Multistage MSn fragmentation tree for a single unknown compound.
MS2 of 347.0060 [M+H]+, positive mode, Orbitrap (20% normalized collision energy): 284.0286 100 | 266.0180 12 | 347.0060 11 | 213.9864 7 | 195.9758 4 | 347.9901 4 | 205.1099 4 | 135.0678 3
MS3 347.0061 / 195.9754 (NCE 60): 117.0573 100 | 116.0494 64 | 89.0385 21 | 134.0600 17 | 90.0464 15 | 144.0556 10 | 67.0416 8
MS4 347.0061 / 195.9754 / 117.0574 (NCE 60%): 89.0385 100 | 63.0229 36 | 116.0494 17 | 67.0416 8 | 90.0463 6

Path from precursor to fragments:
C12H16BrN2O3S+, minus C4H9NO3S gives C8H7BrN+
Formula: C12H15BrN2O3S
Smiles: CC(C)C(=O)N1CCc2cc(Br)c(S(N)(=O)=O)cc21
